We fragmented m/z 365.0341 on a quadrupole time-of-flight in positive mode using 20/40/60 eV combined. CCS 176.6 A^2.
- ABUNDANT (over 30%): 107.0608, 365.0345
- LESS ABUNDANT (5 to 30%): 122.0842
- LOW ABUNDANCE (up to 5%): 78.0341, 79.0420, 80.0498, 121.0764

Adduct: [M+H]+
Formula: C14H12ClF3N2O2S
Fragments: 122.0842 C7H10N2+, 107.0608 C6H7N2+, 80.0498 C5H6N+
Smiles: CCN(c1cccnc1)S(=O)(=O)c1ccc(Cl)c(C(F)(F)F)c1
